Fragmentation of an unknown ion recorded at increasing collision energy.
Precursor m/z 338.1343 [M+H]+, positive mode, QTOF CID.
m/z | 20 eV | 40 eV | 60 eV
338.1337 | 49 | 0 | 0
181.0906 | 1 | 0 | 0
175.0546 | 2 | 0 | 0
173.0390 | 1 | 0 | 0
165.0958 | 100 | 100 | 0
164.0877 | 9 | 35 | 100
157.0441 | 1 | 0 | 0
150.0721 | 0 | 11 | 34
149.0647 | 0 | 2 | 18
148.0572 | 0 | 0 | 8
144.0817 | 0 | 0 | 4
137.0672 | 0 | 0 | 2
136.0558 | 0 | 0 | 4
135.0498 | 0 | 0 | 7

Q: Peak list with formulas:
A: 164.0877 C10H11FN+; 150.0721 C9H9FN+
Q: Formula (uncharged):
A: C16H20FN3O2S
Q: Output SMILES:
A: CCn1cc(S(=O)(=O)N2CCCc3ccc(F)c(C)c32)nc1C
